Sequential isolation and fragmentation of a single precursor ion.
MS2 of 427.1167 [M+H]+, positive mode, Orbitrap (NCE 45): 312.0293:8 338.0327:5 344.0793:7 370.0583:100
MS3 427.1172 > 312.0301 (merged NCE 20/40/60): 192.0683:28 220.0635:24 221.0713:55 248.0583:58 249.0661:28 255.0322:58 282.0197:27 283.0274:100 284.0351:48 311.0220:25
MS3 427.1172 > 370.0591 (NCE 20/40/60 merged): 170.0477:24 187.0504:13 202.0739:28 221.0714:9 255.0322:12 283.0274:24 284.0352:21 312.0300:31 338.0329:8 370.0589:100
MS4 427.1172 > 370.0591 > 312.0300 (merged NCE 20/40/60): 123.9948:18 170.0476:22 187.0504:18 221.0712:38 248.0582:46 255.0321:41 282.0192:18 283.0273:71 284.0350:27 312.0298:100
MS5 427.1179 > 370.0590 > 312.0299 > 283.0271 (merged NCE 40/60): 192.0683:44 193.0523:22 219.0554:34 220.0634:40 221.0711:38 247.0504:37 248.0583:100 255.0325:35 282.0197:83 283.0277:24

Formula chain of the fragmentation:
C21H20ClN4O4+ -(C3H7N)-> C18H13ClN3O4+ -(C2H4NO)-> C16H9ClN2O3+ -(CHO)-> C15H8ClN2O2+
1. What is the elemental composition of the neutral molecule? C21H19ClN4O4
2. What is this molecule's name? Lenvatinib
3. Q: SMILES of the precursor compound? COc1cc2nccc(Oc3ccc(NC(=O)NC4CC4)c(Cl)c3)c2cc1C(N)=O
